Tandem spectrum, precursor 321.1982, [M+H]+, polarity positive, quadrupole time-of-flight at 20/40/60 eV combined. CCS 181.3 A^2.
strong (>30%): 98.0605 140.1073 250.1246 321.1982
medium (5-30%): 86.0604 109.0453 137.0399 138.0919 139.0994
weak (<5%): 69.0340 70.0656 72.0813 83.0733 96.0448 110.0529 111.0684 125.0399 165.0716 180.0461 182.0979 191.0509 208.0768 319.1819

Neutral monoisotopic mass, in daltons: 320.1900. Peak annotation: 250.1246 C14H17FNO2+; 140.1073 C8H14NO+; 98.0605 C5H8NO+. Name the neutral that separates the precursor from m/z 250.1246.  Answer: C4H9N. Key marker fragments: 109.0453 = fluorobenzyl. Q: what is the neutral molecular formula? C18H25FN2O2. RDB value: 7. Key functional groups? amide, secondary amine, benzene ring, pyrrolidine, aryl fluoride. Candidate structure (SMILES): CC(C)C1NCCC1C(=O)N1CCC(Oc2cccc(F)c2)C1.
